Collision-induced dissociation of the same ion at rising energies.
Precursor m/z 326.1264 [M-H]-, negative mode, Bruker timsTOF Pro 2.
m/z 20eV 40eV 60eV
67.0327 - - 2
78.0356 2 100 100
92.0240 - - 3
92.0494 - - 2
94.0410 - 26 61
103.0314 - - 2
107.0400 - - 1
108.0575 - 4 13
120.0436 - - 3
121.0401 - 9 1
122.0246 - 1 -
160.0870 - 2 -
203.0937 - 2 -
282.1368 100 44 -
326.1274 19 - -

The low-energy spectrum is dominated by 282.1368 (C15H16N5O-), the high-energy spectrum by 78.0356 (C5H4N-).
Fragments	282.1368 C15H16N5O-, 108.0575 C5H6N3-, 94.0410 C4H4N3-, 78.0356 C5H4N-
Formula	C16H17N5O3
Smiles	C1(NC(=O)c2ccc(C(=O)O)nc2)CCCN(c2ncccn2)C1
Name	5-{[1-(pyrimidin-2-yl)piperidin-3-yl]carbamoyl}pyridine-2-carboxylic acid
